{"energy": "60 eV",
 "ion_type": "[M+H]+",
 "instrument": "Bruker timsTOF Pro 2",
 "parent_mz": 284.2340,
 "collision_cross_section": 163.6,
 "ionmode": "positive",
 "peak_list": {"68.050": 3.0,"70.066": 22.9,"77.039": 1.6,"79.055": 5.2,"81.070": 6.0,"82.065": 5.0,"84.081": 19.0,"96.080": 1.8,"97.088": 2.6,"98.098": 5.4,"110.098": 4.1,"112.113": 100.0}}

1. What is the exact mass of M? 283.2260
2. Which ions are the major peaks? 112.113 C7H14N+, 84.081 C5H10N+, 70.066 C4H8N+
3. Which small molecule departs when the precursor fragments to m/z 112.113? C8H16N2O2
4. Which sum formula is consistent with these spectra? C15H29N3O2
5. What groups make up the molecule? amide; alcohol; tertiary amine; piperidine; piperazine
6. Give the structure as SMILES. C1CCCC(CN2CCN(C(=O)C(C)(C)O)CC2)N1C
7. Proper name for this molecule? 2-hydroxy-2-methyl-1-{4-[(1-methylpiperidin-2-yl)methyl]piperazin-1-yl}propan-1-one
